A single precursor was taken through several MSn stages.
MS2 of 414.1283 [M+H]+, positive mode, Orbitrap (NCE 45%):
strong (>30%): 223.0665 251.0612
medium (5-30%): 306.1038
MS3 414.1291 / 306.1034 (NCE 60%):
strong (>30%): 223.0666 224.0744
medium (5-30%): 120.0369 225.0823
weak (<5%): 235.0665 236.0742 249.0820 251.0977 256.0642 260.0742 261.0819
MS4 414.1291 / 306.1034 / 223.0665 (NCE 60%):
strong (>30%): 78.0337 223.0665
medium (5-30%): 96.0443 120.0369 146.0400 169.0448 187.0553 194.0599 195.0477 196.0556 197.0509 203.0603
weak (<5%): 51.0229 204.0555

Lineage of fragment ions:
C21H21FN3O3S+, minus C3H8O2S gives C18H13FN3O+, minus C4H5NO gives C14H8FN2+
Molecular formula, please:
C21H20FN3O3S
Structure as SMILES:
COC(=O)C(CCSC)NC(=O)c1cc(-c2ccccn2)nc2cc(F)ccc12
